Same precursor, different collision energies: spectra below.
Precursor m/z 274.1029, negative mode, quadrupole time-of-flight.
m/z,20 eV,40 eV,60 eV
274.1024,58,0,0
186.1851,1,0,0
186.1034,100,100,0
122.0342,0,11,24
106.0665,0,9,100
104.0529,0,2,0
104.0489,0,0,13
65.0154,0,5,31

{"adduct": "[M-H]-", "fragments": "186.1034 C11H12N3-; 122.0342 C5H4N3O-", "formula": "C14H17N3OS", "smiles": "CSCC(=O)Nc1cc(C)nn1-c1ccc(C)cc1"}
